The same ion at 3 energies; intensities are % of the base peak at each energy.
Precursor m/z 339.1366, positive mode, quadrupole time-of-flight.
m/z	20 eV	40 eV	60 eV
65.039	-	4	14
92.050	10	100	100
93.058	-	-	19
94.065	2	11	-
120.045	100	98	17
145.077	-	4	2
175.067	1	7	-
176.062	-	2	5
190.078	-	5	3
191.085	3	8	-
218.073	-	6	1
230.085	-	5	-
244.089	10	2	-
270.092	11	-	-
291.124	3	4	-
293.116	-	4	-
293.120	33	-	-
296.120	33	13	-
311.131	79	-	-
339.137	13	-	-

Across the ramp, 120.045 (C7H6NO+) is the base peak at the low end and 92.050 (C6H6N+) at the high end.
What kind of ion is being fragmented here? [M+H]+. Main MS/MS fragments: 120.045 C7H6NO+; 94.065 C6H8N+; 92.050 C6H6N+. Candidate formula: C17H15FN6O. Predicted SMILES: Cc1ccc(C(=O)Nc2cc(-n3nnnc3C3CC3)ccc2F)cn1.
